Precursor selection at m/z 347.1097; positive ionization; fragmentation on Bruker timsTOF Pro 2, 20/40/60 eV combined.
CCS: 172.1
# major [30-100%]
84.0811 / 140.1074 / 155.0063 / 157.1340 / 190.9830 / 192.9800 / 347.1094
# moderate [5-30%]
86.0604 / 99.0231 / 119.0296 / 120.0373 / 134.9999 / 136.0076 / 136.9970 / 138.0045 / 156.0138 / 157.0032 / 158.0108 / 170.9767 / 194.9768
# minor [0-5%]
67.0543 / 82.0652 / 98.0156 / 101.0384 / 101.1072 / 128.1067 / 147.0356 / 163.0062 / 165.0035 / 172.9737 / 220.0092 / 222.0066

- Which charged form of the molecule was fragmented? [M+H]+
- What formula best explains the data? C16H21Cl2FN2O
- Output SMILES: Fc1ccc(Cl)c(C(C)NC2CCN(C(=O)CC)CC2)c1Cl
- What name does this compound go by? 1-(4-{[1-(2,6-dichloro-3-fluorophenyl)ethyl]amino}piperidin-1-yl)propan-1-one
